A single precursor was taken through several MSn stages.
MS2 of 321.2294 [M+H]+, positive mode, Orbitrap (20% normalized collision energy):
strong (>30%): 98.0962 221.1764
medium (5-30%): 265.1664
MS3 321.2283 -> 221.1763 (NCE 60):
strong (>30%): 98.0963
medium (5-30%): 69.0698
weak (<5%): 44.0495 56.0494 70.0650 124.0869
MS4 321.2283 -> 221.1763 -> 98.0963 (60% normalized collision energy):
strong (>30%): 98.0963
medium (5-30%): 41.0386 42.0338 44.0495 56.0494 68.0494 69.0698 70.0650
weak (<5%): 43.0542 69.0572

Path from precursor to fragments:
C17H29N4O2+ -(C5H8O2)-> C12H21N4+ -(C6H9N3)-> C6H12N+
Candidate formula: C17H28N4O2. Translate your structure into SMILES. Cc1cnc(N(C)CC2CCN(C(=O)OC(C)(C)C)CC2)nc1.
